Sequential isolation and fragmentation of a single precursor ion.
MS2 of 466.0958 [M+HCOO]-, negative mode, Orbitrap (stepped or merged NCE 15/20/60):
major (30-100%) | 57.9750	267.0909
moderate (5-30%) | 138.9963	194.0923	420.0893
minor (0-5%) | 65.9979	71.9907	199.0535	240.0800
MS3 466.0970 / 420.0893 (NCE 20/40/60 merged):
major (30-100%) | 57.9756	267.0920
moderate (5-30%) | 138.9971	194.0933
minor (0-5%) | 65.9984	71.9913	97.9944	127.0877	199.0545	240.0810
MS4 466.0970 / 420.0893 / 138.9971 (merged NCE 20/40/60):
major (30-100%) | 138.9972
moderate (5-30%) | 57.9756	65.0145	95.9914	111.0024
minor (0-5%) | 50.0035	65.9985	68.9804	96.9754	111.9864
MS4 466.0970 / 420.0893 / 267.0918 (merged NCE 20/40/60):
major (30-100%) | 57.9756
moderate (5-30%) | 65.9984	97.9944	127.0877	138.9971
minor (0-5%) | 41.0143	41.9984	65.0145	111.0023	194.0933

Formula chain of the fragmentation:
C19H21ClN5O5S-, minus CH2O2 gives C18H19ClN5O3S-, minus C13H16ClN3O2 gives C5H3N2OS-
C19H21ClN5O5S-, minus CH2O2 gives C18H19ClN5O3S-, minus C7H4ClNO gives C11H15N4O2S-
Q: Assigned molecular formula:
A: C18H20ClN5O3S
Q: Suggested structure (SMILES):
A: NC(=O)C1CCN(C(=O)Cc2csc(NC(=O)Nc3ccc(Cl)cc3)n2)CC1
Q: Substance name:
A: 1-[2-(2-{[(4-CHLOROPHENYL)CARBAMOYL]AMINO}-1,3-THIAZOL-4-YL)ACETYL]PIPERIDINE-4-CARBOXAMIDE
